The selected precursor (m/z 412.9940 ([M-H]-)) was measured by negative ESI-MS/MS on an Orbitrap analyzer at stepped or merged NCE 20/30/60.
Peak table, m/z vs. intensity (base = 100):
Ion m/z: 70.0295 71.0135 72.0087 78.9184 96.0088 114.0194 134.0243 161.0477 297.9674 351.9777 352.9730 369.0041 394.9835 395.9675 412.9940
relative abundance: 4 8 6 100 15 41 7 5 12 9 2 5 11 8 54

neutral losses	H2O (water) to 394.9835
formula	C16H13BrF2N2O4
smiles	NC(CC(=O)Nc1ccc(Oc2cc(F)c(F)cc2Br)cc1)C(=O)O
